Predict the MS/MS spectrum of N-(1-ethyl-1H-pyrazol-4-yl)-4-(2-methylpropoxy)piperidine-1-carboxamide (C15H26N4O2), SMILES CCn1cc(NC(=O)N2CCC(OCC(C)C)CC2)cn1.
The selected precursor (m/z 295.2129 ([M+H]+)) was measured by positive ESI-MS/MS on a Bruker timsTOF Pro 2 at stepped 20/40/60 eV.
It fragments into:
mz = { 82.040, 84.081, 110.035, 128.071, 138.067, 158.154, 184.134, 221.140, 295.213 };
int = { 3, 14, 43, 9, 100, 8, 8, 7, 31 };
